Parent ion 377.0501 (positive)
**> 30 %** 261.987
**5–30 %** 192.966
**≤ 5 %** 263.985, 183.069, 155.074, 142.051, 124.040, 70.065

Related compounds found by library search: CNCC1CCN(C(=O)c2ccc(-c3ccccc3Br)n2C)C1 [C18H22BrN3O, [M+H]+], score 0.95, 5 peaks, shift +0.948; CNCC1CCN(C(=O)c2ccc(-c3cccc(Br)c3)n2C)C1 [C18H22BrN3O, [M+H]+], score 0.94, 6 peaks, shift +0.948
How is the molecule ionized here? [M+H]+
What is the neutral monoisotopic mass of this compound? 376.0423
Based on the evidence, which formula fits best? C17H17BrN2O3
Inferred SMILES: c1cc(C(=O)N2CCC(C(=O)O)C2)n(C)c1-c1cccc(Br)c1
MS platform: Bruker timsTOF Pro 2
Which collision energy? 40 eV
Collision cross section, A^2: 183.6
